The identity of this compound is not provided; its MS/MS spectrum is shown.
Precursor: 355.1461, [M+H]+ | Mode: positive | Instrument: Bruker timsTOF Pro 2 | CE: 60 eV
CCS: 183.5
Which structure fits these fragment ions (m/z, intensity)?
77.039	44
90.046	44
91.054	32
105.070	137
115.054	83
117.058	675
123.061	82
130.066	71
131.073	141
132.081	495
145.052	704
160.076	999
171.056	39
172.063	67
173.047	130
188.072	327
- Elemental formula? C20H19FN2O3
- Name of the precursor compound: 6-(6-fluoro-2,3,4,5-tetrahydro-1,4-benzoxazepine-4-carbonyl)-3,3-dimethyl-2,3-dihydro-1H-indol-2-one
- Identify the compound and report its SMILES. CC1(C)C(=O)Nc2cc(C(=O)N3CCOc4cccc(F)c4C3)ccc21
